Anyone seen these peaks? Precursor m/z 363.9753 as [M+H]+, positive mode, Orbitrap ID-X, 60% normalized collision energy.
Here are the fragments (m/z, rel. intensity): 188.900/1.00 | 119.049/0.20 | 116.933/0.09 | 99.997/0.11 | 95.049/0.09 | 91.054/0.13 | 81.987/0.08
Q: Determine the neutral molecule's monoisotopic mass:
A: 362.9677
Q: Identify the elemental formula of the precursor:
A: C14H11BrN3O2S+
Q: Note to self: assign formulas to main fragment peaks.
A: 188.900 C5H2BrOS+, 91.054 C7H7+, 81.987 C4H2S+
Q: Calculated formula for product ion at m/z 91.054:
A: C7H7+
Q: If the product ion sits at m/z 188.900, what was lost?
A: C9H9N3O
Q: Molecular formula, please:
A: C14H10BrN3O2S
Q: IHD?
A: 11
Q: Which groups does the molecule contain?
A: amide, benzene ring, thiophene, aryl bromide
Q: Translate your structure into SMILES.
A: c1cc(-c2nnc(NC(=O)c3ccc(Br)s3)o2)ccc1C
Q: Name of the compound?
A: KKL-10
